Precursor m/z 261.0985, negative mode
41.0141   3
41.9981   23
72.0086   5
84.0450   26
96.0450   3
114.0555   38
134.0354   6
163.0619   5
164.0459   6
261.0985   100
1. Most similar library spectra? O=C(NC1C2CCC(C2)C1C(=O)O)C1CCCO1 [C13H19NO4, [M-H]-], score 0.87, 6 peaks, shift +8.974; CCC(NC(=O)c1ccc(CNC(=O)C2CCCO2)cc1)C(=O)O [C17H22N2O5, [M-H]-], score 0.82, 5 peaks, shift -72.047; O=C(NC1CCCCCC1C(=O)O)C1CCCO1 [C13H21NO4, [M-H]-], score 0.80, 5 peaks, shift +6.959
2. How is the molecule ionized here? [M-H]-
3. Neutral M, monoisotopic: 262.1066
4. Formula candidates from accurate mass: C8H18F3N2O2P (-0.1 ppm), C11H18O7 (+2.0 ppm), C12H14N4O3 (-3.1 ppm); 9 CHNOPSFCl formulas within 5 ppm
5. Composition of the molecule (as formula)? C12H14N4O3
6. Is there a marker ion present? 41.9981 = cyanate
7. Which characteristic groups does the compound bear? amide, furan
8. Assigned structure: c1ccoc1-c1n[nH]c(CNC(=O)C2CCCO2)n1
9. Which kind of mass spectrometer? Orbitrap ID-X
10. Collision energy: NCE 20/45/60 merged
